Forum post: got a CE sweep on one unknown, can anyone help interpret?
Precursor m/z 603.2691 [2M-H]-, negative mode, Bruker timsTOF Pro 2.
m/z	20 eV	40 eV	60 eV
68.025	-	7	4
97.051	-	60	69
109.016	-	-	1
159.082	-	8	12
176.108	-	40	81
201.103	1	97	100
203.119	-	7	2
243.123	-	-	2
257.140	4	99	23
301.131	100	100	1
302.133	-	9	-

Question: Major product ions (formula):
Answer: 301.131 C15H17N4O3-, 257.140 C14H17N4O-, 176.108 C11H14NO-, 159.082 C11H11O-, 97.051 C3H5N4-
Question: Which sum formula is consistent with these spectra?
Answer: C15H18N4O3
Question: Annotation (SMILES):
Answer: Cc1ccc(CCC(=O)Nc2ncn(CC(=O)O)n2)c(C)c1
Question: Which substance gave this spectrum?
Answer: 2-{3-[3-(2,4-dimethylphenyl)propanamido]-1H-1,2,4-triazol-1-yl}acetic acid
